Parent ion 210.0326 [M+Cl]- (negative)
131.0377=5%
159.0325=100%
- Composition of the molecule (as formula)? C10H9NO2
- Annotated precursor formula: C10H9ClNO2-
- Peak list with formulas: 159.0325 C9H5NO2-, 131.0377 C8H5NO-
- Classification: Isoquinolines and derivatives / Isoquinolones and derivatives
- Structure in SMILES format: COc1c[nH]c(=O)c2ccccc12
- Compound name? 4-methoxy-2h-isoquinolin-1-one
- MS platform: Orbitrap ID-X
- CE: NCE 60%
